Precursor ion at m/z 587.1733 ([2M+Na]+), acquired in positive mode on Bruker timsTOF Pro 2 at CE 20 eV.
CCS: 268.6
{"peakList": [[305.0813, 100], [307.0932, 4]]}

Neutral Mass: 282.0917
Formula: C15H11FN4O
